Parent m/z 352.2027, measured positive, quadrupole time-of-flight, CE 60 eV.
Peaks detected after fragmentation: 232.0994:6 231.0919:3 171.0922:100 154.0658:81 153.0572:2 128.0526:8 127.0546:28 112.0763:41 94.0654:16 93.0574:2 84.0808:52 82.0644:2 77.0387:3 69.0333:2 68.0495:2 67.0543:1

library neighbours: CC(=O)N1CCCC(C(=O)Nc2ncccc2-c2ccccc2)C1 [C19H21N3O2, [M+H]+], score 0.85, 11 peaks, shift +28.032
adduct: [M+H]+
candidate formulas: C21H25N3O2 (+2.1 ppm), C13H26F5N3O2 (+2.6 ppm), C19H30NO3P (-2.6 ppm); 32 CHNOPSFCl formulas within 10 ppm
formula: C21H25N3O2
fragments: 171.0922 C11H11N2+; 154.0658 C11H8N+; 84.0808 C5H10N+
diagnostic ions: 84.0808 = tetrahydropyridinium (piperidine type), 77.0387 = phenyl
smiles: c1(-c2cccnc2NC(=O)C2CCN(C(=O)C(C)C)CC2)ccccc1
